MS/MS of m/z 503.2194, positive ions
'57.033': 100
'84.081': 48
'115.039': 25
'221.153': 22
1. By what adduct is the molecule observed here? [M+H-H2O]+
2. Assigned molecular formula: C28H37ClO7
3. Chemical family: Steroids and steroid derivatives / Pregnane steroids
4. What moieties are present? ester, ketone, alcohol, steroid-type tetracycle
5. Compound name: Beclomethasone dipropionate
6. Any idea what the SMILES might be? CCC(=O)OCC(=O)C1(OC(=O)CC)C(C)CC2C3CCC4=CC(=O)C=CC4(C)C3(Cl)C(O)CC21C
7. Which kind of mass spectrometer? Orbitrap ID-X
8. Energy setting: NCE 30%
